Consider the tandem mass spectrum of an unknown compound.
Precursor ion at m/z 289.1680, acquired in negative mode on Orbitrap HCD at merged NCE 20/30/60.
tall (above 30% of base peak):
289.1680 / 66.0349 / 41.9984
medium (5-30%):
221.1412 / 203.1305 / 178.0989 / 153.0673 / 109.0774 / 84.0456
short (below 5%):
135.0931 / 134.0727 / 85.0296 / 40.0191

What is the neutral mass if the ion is [M-H]-? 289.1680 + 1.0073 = 290.1753 Da.
With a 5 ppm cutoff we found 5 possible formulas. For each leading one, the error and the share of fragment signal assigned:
C12H23FN4O3 -0.5 ppm, 75%
C8H22N10S +1.1 ppm, 41%
C13H27N2O3P -2.3 ppm, 75%
C14H27ClN2O2 -2.9 ppm, 64%
C15H22N4O2 +3.4 ppm, 100%
C15H22N4O2 was retained as the molecular formula: +3.4 ppm, RDBE 7, best fragment agreement.
Sub-formulas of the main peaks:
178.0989 C9H12N3O-, loss of C6H9NO
153.0673 C7H9N2O2-, loss of C8H12N2
109.0774 C6H9N2-, loss of C9H12N2O2
66.0349 C4H4N-, loss of C11H17N3O2
41.9984 CNO-, loss of C14H21N3O; cyanate
Substructure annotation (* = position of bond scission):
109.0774 *c1cc(C(C)C)[nH]n1
We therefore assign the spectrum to CC(C)c1cc(C(=O)N2CCN(C(=O)C3CC3)CC2)n[nH]1, a compound of formula C15H22N4O2.
